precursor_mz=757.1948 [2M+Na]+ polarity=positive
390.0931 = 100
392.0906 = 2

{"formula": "C16H21N3O3S2", "instrument": "Bruker timsTOF Pro 2", "collision_energy": "20 eV", "ccs": "261.5"}
